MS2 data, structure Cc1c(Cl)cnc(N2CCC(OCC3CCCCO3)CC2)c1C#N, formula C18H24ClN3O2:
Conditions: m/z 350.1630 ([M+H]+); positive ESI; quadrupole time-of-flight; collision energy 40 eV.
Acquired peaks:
LARGE, over 30%: 180.0330 [C8H7ClN3+]. MEDIUM, 5 to 30%: 206.0490 [C10H9ClN3+]	234.0803 [C12H13ClN3+]. SMALL, up to 5%: 151.0067 [C7H4ClN2+]	153.0223 [C7H6ClN2+]	178.0172 [C8H5ClN3+]	207.0568	217.0534 [C12H10ClN2+].
CCS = 177.6
